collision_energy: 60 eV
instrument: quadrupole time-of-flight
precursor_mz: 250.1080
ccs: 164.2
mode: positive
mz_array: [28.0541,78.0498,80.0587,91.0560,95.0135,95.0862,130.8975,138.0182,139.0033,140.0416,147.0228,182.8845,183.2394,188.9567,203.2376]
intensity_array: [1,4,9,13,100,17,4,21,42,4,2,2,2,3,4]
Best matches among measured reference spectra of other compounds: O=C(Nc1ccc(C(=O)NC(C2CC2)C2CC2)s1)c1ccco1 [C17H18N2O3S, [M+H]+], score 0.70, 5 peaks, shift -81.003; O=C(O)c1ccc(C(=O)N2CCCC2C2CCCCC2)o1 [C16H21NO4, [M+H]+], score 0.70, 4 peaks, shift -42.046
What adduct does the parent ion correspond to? [M+H-H2O]+
Formula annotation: C13H17NO5
Connectivity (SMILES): O=C(O)c1ccc(C(=O)NCC2CCCCC2O)o1
Known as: 5-{[(2-hydroxycyclohexyl)methyl]carbamoyl}furan-2-carboxylic acid
